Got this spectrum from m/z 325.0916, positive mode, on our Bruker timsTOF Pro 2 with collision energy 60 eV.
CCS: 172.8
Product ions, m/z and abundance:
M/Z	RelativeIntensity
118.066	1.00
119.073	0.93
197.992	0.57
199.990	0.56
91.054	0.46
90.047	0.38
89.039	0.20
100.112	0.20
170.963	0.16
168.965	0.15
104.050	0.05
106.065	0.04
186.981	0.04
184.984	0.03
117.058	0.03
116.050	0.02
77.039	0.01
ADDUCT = [M+H]+
FORMULA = C15H21BrN2O
GROUPS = amide; aniline nitrogen; benzene ring; aryl bromide
SMILES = Cc1cc(NCC(=O)N2CCCCCC2)ccc1Br
